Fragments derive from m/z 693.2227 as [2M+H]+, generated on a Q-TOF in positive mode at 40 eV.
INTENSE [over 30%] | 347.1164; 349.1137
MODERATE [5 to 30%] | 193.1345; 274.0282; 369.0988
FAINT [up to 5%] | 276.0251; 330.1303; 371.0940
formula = C18H19ClN2O3
